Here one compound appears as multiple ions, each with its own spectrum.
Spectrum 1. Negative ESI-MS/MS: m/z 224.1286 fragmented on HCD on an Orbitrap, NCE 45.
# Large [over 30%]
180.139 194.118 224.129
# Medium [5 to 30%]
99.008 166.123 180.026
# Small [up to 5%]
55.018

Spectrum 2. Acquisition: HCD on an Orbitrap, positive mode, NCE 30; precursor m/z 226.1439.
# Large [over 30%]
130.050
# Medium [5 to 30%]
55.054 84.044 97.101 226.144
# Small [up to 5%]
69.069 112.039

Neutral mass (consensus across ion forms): 225.1359 from 224.1286 as [M-H]-, 225.1366 from 226.1439 as [M+H]+
formula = C12H19NO3
fragments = from the [M-H]- precursor, 194.118 C11H16NO2-; 180.139 C11H18NO-; 166.123 C10H16NO-; 99.008 C4H3O3-; 55.018 C3H3O-
smiles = O=C(O)C1CC(=O)N(C2CCCCCC2)C1
